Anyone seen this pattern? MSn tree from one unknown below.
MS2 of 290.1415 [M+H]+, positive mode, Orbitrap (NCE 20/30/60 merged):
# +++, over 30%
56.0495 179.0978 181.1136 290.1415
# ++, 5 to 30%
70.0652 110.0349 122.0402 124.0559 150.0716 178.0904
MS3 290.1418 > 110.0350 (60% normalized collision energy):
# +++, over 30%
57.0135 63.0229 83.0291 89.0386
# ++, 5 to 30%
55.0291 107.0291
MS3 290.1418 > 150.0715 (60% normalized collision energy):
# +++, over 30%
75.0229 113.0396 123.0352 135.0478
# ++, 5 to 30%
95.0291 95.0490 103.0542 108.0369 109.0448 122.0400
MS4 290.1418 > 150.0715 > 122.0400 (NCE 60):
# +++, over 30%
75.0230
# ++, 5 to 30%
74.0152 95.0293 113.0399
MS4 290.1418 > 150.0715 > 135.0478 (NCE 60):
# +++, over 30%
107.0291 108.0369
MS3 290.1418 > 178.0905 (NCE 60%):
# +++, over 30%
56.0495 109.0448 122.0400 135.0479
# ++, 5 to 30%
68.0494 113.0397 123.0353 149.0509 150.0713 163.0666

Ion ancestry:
C14H17FN5O+ -(C10H13FN2)-> C4H4N3O+
C14H17FN5O+ -(C5H8N4O)-> C9H9FN+ -(C2H4)-> C7H5FN+
C14H17FN5O+ -(C5H8N4O)-> C9H9FN+ -(CH3)-> C8H6FN+
C14H17FN5O+ -(C4H6N3O)-> C10H11FN2+
FORMULA: C14H16FN5O
NAME: 1-[4-(2-fluorophenyl)piperazin-1-yl]-2-(1H-1,2,4-triazol-1-yl)ethan-1-one
SMILES: O=C(Cn1cncn1)N1CCN(c2ccccc2F)CC1
